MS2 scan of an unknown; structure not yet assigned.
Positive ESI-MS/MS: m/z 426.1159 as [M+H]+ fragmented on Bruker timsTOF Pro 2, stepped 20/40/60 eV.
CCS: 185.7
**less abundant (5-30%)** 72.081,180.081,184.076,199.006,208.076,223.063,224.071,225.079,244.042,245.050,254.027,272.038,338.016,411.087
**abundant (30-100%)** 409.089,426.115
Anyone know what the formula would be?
C18H23N3O5S2
What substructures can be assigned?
amide; sulfonamide; benzene ring
Deduced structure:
CCN(CC)S(=O)(=O)c1cc(C(=O)Nc2cccc(S(N)(=O)=O)c2)ccc1C
